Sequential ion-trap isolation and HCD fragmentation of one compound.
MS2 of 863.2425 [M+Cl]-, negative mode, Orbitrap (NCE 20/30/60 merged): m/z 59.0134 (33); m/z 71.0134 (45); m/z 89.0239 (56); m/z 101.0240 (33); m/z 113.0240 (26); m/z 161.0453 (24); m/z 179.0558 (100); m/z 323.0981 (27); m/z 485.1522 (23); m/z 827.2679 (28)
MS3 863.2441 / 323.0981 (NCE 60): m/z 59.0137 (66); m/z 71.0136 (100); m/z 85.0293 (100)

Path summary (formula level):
C30H52ClO26-, minus C18H33ClO16 gives C12H19O10-
1. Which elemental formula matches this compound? C30H52O26
2. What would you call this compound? 1F-Fructofuranosylnystose
3. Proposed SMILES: OCC1OC(OC2(COC3(COC4(COC5(CO)OC(CO)C(O)C5O)OC(CO)C(O)C4O)OC(CO)C(O)C3O)OC(CO)C(O)C2O)C(O)C(O)C1O
